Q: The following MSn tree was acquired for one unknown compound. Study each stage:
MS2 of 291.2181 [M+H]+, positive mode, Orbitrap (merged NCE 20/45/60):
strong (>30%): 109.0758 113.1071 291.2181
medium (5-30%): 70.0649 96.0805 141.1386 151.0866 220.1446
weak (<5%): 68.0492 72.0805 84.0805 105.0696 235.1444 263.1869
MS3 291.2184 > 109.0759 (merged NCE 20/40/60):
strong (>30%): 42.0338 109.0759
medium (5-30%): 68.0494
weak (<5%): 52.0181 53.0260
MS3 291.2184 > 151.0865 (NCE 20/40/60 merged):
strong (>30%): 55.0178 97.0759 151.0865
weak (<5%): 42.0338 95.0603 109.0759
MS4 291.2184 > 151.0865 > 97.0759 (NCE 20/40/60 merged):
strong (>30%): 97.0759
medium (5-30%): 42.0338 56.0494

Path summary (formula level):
C16H27N4O+ -(C10H18N2O)-> C6H9N2+
C16H27N4O+ -(C8H16N2)-> C8H11N2O+ -(C3H2O)-> C5H9N2+
FORMULA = C16H26N4O
SMILES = Cc1n[nH]c(C)c1CCC(=O)N1CCC(N2CCCC2)C1
